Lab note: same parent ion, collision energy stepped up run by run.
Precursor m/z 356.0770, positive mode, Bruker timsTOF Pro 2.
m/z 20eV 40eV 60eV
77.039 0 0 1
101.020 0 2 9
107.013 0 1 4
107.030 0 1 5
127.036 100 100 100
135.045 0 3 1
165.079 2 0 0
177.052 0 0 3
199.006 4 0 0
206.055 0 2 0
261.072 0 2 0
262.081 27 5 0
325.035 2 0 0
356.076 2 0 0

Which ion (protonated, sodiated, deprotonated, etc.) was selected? [M+H]+. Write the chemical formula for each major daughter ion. 127.036 C7H5F2+. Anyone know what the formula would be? C16H15F2NO4S. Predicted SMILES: CN(Cc1ccc(F)c(F)c1)S(=O)(=O)c1ccc2c(c1)OCCO2.
